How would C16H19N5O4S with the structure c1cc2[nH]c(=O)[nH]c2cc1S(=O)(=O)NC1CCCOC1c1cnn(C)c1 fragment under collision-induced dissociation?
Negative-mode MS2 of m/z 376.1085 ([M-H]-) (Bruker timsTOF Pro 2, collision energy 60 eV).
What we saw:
over 30%	132.0330
5 to 30%	133.0403,148.0281
up to 5%	147.0434
Collision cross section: 181.7
